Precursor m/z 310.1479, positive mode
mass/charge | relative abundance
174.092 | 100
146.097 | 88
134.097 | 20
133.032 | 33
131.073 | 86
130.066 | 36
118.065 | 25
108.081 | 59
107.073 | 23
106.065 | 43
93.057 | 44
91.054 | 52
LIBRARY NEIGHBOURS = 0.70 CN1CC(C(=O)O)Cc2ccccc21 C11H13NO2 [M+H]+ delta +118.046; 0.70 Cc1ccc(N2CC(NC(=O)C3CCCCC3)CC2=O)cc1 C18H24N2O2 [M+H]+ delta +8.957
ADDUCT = [M+H]+
FORMULA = C16H23NO3S
GROUPS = amide; sulfone; benzene ring
SMILES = Cc1ccc(N(C(=O)CC2CCS(=O)(=O)C2)C(C)C)cc1
NAME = 2-(1,1-dioxo-1lambda6-thiolan-3-yl)-N-(4-methylphenyl)-N-(propan-2-yl)acetamide
INSTRUMENT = Bruker timsTOF Pro 2
COLLISION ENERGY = 60 eV
CCS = 171.0
